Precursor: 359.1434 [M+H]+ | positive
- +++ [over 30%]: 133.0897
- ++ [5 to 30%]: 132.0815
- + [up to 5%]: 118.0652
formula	C19H22N2O3S
fragments	133.0897 C9H11N+, 132.0815 C9H10N+
smiles	O=C(Nc1ccc(S(=O)(=O)N2CCCc3ccccc32)cc1)C(C)C
instrument	Bruker timsTOF Pro 2
collision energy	40 eV
ccs	266.2
